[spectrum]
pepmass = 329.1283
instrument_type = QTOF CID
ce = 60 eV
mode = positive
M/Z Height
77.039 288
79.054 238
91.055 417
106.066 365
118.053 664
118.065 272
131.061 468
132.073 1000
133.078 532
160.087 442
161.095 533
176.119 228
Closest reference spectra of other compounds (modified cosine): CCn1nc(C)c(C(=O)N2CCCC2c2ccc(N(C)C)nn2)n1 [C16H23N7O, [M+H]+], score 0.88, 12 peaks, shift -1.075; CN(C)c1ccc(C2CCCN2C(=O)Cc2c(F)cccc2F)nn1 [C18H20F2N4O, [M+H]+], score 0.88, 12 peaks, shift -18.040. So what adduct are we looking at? [M+H]+. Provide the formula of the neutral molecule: C16H17ClN6. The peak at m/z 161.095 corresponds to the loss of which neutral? C7H7ClN3. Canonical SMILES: CN(C)c1ccc(C2CCCN2c2ncc(C#N)cc2Cl)nn1.
